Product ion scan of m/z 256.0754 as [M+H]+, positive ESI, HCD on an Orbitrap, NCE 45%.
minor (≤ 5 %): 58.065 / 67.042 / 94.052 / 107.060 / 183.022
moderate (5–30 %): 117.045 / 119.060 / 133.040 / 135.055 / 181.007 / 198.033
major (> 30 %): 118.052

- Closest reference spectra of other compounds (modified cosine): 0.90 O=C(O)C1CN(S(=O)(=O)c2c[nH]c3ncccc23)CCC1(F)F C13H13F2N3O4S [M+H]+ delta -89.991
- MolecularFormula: C10H13N3O3S
- What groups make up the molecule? alcohol, sulfonamide, pyridine
- Top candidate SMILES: CC(O)CNS(=O)(=O)c1c[nH]c2ncccc12
